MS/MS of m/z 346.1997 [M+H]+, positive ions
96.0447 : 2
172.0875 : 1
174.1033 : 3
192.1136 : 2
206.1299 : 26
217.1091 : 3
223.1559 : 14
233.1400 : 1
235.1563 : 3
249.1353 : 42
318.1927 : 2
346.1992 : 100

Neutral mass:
345.1913
Possible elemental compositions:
C15H27F4NO3 (-0.8 ppm), C16H23N7O2 (+3.2 ppm), C11H29FN5O4P (-4.9 ppm), C21H23N5 (-8.5 ppm); 33 CHNOPSFCl formulas within 10 ppm
What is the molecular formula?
C16H23N7O2
What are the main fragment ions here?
249.1353 C12H17N4O2+, 223.1559 C11H19N4O+, 217.1091 C11H13N4O+, 206.1299 C11H16N3O+, 174.1033 C10H12N3+
Structure, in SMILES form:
CCn1nncc1C(=O)NCC1CC(OC)CN1c1cc(C)ncn1
Instrument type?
Bruker timsTOF Pro 2
CE:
20 eV
Collision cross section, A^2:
184.8
